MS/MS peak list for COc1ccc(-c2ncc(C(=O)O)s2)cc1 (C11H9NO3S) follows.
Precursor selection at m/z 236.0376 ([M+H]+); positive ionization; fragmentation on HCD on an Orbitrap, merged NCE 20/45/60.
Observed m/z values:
[
57.9870   3
58.9948   7
104.0492   10
133.0520   2
149.0291   31 (C8H7NS+)
151.0209   6
177.0241   20 (C9H7NOS+)
190.0319   2 (C10H8NOS+)
192.0475   11 (C10H10NOS+)
193.0190   23 (C9H7NO2S+)
221.0141   12 (C10H7NO3S+)
236.0376   100 (C11H10NO3S+)
]
